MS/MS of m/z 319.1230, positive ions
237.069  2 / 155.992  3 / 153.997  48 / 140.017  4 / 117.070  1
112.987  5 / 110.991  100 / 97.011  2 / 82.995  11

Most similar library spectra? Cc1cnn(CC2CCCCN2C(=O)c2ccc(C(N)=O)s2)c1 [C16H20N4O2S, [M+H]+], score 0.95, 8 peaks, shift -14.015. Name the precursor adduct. [M+H]+. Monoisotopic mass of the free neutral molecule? 318.1150. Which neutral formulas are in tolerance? C23H14N2 (+0.1 ppm), C15H18N4O2S (+2.1 ppm), C10H24FN2O4PS (-6.7 ppm); 59 CHNOPSFCl formulas within 10 ppm. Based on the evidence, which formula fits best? C15H18N4O2S. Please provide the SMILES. Cc1cnn(CC2CCCN2C(=O)c2ccc(C(N)=O)s2)c1. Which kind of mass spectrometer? Bruker timsTOF Pro 2. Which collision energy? 60 eV. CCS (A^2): 176.4.
